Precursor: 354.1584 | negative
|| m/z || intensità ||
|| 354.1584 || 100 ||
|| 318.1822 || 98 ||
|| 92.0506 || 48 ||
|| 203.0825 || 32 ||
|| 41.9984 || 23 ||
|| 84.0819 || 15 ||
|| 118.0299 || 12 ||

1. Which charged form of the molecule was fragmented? [M+Cl]-
2. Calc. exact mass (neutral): 319.1896
3. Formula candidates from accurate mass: C12H26ClN7O (+0.8 ppm), C11H26N7O2P (+1.4 ppm), C17H25N3O3 (-1.9 ppm), C10H25N9OS (-4.0 ppm); 8 CHNOPSFCl formulas within 5 ppm
4. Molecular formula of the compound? C17H25N3O3
5. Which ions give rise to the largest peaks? 318.1822 C17H24N3O3-, 203.0825 C11H11N2O2-, 92.0506 C6H6N-, 84.0819 C5H10N-, 41.9984 CNO-
6. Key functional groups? amide, urea, benzene ring
7. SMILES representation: CCCNC(=O)c1cccc(NC(=O)N2CCOCC(C)C2)c1
8. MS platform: Orbitrap ID-X, MSn scans merged into one pseudo-MS2
9. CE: NCE 15/20/40/60 merged
